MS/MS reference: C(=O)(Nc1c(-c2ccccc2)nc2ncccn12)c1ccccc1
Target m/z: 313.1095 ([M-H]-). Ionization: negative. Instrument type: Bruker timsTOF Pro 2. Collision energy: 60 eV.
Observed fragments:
105.032:566[C7H5O-] 116.050:136 140.050:741 141.046:334 165.045:999 166.042:131 192.057:268[C12H6N3-] 236.070:128[C13H8N4O-]
CCS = 175.8
